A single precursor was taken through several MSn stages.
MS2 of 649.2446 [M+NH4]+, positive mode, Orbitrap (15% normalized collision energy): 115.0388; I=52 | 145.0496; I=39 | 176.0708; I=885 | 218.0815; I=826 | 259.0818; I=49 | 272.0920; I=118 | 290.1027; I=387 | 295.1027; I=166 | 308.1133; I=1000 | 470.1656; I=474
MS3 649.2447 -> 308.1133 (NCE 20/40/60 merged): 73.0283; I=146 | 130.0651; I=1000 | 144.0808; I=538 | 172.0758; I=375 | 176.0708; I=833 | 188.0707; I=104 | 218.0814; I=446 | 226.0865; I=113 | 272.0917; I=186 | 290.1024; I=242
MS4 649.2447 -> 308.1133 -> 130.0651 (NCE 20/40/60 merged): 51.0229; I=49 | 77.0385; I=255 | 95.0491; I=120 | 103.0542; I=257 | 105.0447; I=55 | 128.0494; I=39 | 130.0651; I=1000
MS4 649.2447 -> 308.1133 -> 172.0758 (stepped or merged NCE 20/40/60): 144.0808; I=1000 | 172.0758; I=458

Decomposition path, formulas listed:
C27H41N2O16+ -(C12H23NO10)-> C15H18NO6+ -(C6H10O6)-> C9H8N+
C27H41N2O16+ -(C12H23NO10)-> C15H18NO6+ -(C4H8O5)-> C11H10NO+
formula	C27H37NO16
smiles	O=C(O)Cc1cn(C2OCC(OC3OC(CO)C(O)C(O)C3O)C(O)C2OC2OC(CO)C(O)C(O)C2O)c2ccccc12
